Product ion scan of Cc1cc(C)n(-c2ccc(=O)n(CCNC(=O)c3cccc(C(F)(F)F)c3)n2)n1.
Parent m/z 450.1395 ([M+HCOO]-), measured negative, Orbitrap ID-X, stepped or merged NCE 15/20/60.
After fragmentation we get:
- short, <5%: 95.0608 148.0510
- medium, 5-30%: 44.9977 133.0765
- tall, >30%: 189.0772 404.1332
